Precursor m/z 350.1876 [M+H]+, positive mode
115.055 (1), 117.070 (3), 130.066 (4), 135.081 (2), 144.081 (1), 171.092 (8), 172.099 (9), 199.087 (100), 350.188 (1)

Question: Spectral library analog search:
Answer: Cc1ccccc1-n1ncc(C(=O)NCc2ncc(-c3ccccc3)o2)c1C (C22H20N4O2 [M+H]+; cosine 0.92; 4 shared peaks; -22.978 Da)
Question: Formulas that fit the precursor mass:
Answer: C14H23N9S (+1.7 ppm), C15H25F2N3O4 (-2.8 ppm), C21H23N3O2 (+3.7 ppm), C16H24ClN7 (+6.2 ppm), C15H28ClN3O4 (+10.0 ppm); 38 CHNOPSFCl formulas within 10 ppm
Question: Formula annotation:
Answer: C21H23N3O2
Question: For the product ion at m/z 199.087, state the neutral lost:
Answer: C9H13NO
Question: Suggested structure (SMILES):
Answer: Cc1cc(C)n(-c2ccc(C(=O)N3CCCC3c3ccc(C)o3)cc2)n1
Question: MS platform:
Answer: Bruker timsTOF Pro 2
Question: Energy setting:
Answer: 40 eV
Question: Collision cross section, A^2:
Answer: 192.0
